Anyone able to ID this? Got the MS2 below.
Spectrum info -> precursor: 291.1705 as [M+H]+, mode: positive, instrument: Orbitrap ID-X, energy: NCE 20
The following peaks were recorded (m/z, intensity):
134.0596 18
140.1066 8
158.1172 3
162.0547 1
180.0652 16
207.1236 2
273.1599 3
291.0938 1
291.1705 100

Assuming [M+H]+, subtracting the adduct gives 291.1705 - 1.0073 = 290.1632 Da for the neutral.
We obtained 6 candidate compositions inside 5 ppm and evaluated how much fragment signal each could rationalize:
C16H22N2O3 +0.6 ppm, 90%
C14H24F2N2S +1.4 ppm, 31%
C9H22N8OS -1.7 ppm, 22%
C13H23FN2O4 -3.3 ppm, 27%
C10H23N6O2P +4.2 ppm, 21%
Flag: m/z 134.0596 has no C14H24F2N2S-derived formula; C16H22N2O3 gives C8H8NO+.
Fragment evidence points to C16H22N2O3; deviation +0.6 ppm, 7 rings plus double bonds.
Product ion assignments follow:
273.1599 C16H21N2O2+, loss of water (H2O)
140.1066 C8H14NO+, loss of C8H9NO2
134.0596 C8H8NO+, loss of C8H15NO2
Portions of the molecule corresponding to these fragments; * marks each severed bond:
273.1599 *C(=O)CCC1CCCN(C(=O)CCc2cccnc2)C1
134.0596 *C(=O)CCc1cccnc1
Final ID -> O=C(O)CCC1CCCN(C(=O)CCc2cccnc2)C1 | C16H22N2O3
